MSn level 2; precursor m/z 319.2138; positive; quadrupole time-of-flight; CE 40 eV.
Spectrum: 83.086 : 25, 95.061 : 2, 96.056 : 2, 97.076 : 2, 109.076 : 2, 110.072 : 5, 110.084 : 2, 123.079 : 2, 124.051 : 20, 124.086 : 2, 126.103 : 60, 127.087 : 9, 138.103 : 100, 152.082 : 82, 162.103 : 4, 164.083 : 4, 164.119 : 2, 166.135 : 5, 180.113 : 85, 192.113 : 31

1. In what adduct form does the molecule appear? [M+H]+
2. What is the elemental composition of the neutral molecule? C17H26N4O2
3. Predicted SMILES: C1CCCCC1C(=O)N1CC(C(=O)Nc2cc(CC)nn2C)C1
4. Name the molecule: 1-cyclohexanecarbonyl-N-(3-ethyl-1-methyl-1H-pyrazol-5-yl)azetidine-3-carboxamide
